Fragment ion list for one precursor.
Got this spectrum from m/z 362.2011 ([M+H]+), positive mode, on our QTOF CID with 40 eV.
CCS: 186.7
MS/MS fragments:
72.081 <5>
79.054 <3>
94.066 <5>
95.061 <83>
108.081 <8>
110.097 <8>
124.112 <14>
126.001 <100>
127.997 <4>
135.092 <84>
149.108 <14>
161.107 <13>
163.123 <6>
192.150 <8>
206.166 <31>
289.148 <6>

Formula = C18H27N5OS
Smiles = CCN1CCCC(CN(C)C(=O)c2csnc2C)C1c1cnn(C)c1
Name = N-{[(2R,3S)-1-ethyl-2-(1-methyl-1H-pyrazol-4-yl)piperidin-3-yl]methyl}-N,3-dimethyl-1,2-thiazole-4-carboxamide
